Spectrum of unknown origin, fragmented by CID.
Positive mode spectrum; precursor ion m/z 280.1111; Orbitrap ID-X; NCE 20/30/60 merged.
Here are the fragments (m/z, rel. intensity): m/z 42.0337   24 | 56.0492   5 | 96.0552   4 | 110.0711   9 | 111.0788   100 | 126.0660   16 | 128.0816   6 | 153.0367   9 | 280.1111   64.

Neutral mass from [M+H]+: 280.1111 - 1.0073 = 279.1038 Da.
Formula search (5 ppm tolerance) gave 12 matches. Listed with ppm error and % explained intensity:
C13H17N3O2S -1.2 ppm, 100%
C8H18ClN7S +1.9 ppm, 82%
C11H11F2N7 -2.1 ppm, 82%
C10H15F2N3O4 +2.7 ppm, 95%
Fragment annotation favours C13H17N3O2S, with a -1.2 ppm error and RDBE of 7.
Main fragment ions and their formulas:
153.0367 C8H9OS+, loss of C5H9N3O
111.0788 C5H9N3+, loss of C8H9O2S
110.0711 C5H8N3+, loss of C8H10O2S
96.0552 C4H6N3+, loss of C9H12O2S
Everything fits 3-[(3,4-dimethylbenzenesulfonyl)methyl]-4,5-dimethyl-4H-1,2,4-triazole, C13H17N3O2S, SMILES Cc1ccc(S(=O)(=O)Cc2nnc(C)n2C)cc1C.
